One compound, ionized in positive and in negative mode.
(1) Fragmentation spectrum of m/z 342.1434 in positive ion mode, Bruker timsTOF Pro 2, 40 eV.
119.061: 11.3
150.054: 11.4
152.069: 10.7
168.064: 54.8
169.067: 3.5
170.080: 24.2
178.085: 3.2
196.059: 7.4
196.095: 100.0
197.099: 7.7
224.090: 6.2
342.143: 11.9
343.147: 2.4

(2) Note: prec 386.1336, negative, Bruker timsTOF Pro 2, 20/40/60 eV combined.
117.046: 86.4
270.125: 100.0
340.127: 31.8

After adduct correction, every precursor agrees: 341.1361 from 342.1434 as [M+H]+, 341.1354 from 386.1336 as [M+HCOO]-.
Formula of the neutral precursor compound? C16H18F3N3O2. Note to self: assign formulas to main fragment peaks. from the [M+HCOO]- precursor, 340.127 C16H17F3N3O2-, 270.125 C15H16N3O2-, 117.046 C7H5N2-. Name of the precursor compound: 2-(1H-1,3-benzodiazol-1-yl)-1-[3-hydroxy-3-(trifluoromethyl)piperidin-1-yl]propan-1-one. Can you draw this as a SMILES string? CC(C(=O)N1CCCC(O)(C(F)(F)F)C1)n1cnc2ccccc21.
